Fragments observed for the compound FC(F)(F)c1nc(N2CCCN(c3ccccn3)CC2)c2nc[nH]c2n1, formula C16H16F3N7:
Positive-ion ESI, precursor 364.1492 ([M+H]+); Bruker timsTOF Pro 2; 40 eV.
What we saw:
strong (>30%): 107.061 135.092 216.050 244.081
medium (5-30%): 78.034 121.077 133.076 196.043 230.065 242.065 364.149
weak (<5%): 161.108
